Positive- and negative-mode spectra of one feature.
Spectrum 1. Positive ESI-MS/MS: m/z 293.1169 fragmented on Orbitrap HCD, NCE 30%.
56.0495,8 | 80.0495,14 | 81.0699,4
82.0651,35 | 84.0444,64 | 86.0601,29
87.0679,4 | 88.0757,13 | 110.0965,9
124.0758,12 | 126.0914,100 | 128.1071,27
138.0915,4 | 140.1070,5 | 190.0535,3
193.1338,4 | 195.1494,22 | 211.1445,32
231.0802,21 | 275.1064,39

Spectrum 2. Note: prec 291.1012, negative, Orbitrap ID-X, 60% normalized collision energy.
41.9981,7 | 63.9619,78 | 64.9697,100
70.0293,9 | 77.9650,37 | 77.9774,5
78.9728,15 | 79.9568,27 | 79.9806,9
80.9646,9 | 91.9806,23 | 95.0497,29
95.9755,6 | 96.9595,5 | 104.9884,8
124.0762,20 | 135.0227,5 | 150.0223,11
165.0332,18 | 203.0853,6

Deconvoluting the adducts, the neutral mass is 292.1096 from 293.1169 as [M+H]+; 292.1085 from 291.1012 as [M-H]-.
1. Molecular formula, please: C11H20N2O5S
2. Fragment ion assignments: from the [M+H]+ precursor, 275.1064 C11H19N2O4S+; 126.0914 C7H12NO+; 86.0601 C4H8NO+; 84.0444 C4H6NO+; 82.0651 C5H8N+
3. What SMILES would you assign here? C1CN(S(=O)(=O)N2CCC(CCC(=O)O)C2)CCO1
